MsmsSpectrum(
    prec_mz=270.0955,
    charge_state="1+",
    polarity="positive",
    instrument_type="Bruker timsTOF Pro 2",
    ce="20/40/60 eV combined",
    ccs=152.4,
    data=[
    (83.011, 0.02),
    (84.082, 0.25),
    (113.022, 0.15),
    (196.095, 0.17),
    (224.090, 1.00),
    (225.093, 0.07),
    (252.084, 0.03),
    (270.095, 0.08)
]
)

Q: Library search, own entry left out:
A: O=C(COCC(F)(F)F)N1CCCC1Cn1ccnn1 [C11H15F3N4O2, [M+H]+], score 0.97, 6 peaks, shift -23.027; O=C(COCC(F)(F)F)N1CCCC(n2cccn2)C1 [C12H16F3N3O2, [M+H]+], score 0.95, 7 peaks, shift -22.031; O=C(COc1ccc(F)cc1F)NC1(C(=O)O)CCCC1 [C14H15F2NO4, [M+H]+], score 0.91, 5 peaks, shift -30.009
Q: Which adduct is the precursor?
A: [M+H]+
Q: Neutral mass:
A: 269.0875
Q: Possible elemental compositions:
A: C10H14F3NO4 (+2.7 ppm), C6H16FN7S2 (-3.9 ppm), C10H18Cl2FN3 (+7.6 ppm), C10H15ClF3N3 (-9.1 ppm); 20 CHNOPSFCl formulas within 10 ppm
Q: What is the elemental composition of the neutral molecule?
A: C10H14F3NO4
Q: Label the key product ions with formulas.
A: 224.090 C9H13F3NO2+; 196.095 C8H13F3NO+; 84.082 C5H10N+
Q: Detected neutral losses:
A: CH2O2 (formic acid (or H2O + CO)) to 224.090
Q: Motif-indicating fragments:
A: 84.082 = tetrahydropyridinium (piperidine type)
Q: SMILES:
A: O=C(O)C1CCCCN1C(=O)COCC(F)(F)F
